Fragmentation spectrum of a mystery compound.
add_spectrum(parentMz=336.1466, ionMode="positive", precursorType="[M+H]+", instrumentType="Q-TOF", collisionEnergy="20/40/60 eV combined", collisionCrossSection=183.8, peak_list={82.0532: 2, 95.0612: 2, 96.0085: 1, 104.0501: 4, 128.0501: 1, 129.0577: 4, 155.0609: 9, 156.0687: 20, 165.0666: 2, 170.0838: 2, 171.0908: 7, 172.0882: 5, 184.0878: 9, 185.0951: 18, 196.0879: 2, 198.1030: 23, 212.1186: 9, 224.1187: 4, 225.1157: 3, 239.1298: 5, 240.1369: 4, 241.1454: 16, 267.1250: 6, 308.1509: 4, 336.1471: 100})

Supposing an [M+H]+ ion, M works out to 336.1466 - 1.0073 = 335.1393 Da.
Mass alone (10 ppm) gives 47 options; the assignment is C18H17N5O2, error +3.3 ppm, RDBE 13.
Main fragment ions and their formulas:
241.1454 C14H17N4+, loss of C4HNO2
198.1030 C12H12N3+, loss of C6H6N2O2
184.0878 C11H10N3+, loss of C7H8N2O2
156.0687 C10H8N2+, loss of C8H10N3O2
155.0609 C10H7N2+, loss of C8H11N3O2
Solution: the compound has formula C18H17N5O2 and SMILES O=C(c1ccon1)N1CCN(c2ccnc(-c3ccccc3)n2)CC1.
